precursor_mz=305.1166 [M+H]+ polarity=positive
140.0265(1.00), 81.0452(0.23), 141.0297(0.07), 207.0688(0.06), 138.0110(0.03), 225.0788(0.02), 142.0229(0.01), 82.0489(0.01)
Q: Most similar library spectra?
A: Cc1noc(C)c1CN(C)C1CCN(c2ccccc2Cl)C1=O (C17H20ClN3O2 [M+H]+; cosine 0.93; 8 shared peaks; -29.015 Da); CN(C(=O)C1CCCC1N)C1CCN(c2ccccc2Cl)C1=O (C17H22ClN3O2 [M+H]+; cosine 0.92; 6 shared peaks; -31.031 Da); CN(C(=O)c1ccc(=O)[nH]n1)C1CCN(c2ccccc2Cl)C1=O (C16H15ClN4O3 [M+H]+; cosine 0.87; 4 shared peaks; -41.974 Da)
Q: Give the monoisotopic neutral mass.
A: 304.1091
Q: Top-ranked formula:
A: C15H17ClN4O
Q: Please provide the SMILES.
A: CN(Cc1c[nH]cn1)C1CCN(c2ccccc2Cl)C1=O
Q: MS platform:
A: Bruker timsTOF Pro 2
Q: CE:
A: 40 eV
Q: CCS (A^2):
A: 169.9
